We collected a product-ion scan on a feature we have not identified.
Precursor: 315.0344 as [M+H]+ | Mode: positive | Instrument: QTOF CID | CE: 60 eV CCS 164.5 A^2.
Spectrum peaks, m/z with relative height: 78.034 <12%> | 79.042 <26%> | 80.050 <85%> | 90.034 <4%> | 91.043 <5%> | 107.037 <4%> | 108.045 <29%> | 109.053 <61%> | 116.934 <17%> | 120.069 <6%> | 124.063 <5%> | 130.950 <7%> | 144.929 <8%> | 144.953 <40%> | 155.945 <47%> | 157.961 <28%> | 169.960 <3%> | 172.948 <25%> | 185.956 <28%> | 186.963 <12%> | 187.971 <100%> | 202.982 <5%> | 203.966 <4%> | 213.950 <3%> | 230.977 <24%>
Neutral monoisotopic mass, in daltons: 314.0266. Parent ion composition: C12H16BrN2O3+. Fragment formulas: 187.971 C6H7BrNO+, 155.945 C5H3BrN+, 144.953 C4H4BrN+, 109.053 C6H7NO+, 80.050 C5H6N+. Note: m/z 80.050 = C5H6N+. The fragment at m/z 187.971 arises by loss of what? C6H9NO2. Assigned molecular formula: C12H15BrN2O3. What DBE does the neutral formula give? 6. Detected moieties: amide; pyridine; aryl bromide. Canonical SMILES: Cn1cc(Br)c(C(=O)NC2CCCOC2)cc1=O.
